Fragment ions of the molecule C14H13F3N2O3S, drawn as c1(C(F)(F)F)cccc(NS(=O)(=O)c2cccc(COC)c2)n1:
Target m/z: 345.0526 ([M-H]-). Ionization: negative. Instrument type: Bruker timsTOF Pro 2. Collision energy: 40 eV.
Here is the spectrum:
strong (>30%): 345.0535 314.0345 161.0334
medium (5-30%): 281.0909 250.0727 249.0645 160.0254 159.0177
Collision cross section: 170.9
